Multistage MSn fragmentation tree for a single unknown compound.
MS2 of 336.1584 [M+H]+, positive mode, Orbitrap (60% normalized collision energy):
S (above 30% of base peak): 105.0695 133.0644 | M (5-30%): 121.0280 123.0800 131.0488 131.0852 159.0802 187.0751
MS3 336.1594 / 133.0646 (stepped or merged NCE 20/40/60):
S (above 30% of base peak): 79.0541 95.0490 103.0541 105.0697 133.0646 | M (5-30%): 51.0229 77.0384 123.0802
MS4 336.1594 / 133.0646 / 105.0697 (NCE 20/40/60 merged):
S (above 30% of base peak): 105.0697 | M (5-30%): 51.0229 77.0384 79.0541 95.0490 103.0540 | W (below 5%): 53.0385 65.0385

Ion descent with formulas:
C21H22NO3+, minus C12H13NO2 gives C9H9O+, minus CO gives C8H9+
formula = C21H21NO3
smiles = Cc1ccc(C)c(C(=O)N2CCC3(CC(=O)c4ccccc4O3)C2)c1
